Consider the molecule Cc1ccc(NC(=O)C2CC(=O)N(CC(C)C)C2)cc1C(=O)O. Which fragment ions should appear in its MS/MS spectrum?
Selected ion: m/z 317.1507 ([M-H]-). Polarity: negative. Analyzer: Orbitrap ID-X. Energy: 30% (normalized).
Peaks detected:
**intense, 30-100%** 106.0658 [C7H8N-]; 166.0868 [C9H12NO2-]; 188.0712 [C11H10NO2-]; 217.0978 [C12H13N2O2-]; 273.1604 [C16H21N2O2-]
**moderate, 5-30%** 41.9981 [CNO-]; 154.0868 [C8H12NO2-]; 160.0763 [C10H10NO-]; 183.1131 [C9H15N2O2-]; 255.1502 [C16H19N2O-]; 317.1503 [C17H21N2O4-]
**faint, 0-5%** 98.0244 [C4H4NO2-]; 126.0924 [C7H12NO-]; 138.0919 [C8H12NO-]; 187.0640 [C11H9NO2-]; 273.1260
